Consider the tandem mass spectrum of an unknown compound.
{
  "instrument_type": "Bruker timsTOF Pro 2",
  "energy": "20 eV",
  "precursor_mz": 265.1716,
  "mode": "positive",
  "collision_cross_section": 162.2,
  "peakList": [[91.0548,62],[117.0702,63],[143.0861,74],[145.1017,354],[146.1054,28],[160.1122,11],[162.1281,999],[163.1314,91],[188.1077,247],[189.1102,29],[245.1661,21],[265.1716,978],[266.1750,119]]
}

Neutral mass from [M+H]+: 265.1716 - 1.0073 = 264.1643 Da.
Entry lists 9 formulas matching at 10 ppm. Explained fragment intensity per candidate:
C15H21FN2O +2.0 ppm, 89%
C18H20N2 +6.3 ppm, 74%
C15H24N2S -6.4 ppm, 74%
C8H18F2N8 +7.9 ppm, 84%
Best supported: C15H21FN2O, mass error +2.0 ppm, RDBE 6.
With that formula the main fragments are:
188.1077 C12H14NO+, loss of C3H8FN
162.1281 C11H16N+, loss of C4H6FNO
145.1017 C11H13+, loss of C4H9FN2O
117.0702 C9H9+, loss of C6H13FN2O
Observed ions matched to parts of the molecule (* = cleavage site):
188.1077 *C(=O)N1CCC(Cc2ccccc2)C1
162.1281 *N1CCC(Cc2ccccc2)C1
145.1017 *CCC(C*)Cc1ccccc1
So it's O=C(NCCCF)N1CCC(Cc2ccccc2)C1, which fits C15H21FN2O.
